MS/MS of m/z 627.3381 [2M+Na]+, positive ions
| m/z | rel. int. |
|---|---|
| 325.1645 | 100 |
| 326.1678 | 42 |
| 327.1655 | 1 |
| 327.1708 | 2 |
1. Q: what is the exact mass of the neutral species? 302.1743
2. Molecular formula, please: C16H22N4O2
3. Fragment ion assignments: 325.1645 C16H22N4NaO2+
4. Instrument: Bruker timsTOF Pro 2
5. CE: 20/40/60 eV combined
6. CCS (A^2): 243.1
